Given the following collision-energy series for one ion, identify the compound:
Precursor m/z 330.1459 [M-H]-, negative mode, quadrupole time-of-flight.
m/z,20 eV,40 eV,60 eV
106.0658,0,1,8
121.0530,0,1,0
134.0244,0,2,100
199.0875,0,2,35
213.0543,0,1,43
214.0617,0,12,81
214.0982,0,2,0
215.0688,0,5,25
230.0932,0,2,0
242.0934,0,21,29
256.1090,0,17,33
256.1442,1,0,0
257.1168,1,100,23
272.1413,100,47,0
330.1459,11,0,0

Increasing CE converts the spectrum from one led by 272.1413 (C15H18N3O2-) to one led by 134.0244 (C7H4NO2-).
Major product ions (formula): 272.1413 C15H18N3O2-; 256.1090 C14H14N3O2-; 242.0934 C13H12N3O2-; 199.0875 C12H11N2O-; 134.0244 C7H4NO2-. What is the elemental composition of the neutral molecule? C17H21N3O4. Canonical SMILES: Cc1nn(C(C)C)cc1C(=O)N(C)c1ccc(OCC(=O)O)cc1.
